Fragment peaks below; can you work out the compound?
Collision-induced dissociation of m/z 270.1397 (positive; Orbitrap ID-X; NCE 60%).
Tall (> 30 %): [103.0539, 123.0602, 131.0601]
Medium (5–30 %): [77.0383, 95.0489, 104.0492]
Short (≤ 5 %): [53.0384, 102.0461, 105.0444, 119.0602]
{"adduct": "[M+H]+", "formula": "C16H16FN3", "smiles": "CC(NCc1ccc2cn[nH]c2c1)c1ccccc1F"}
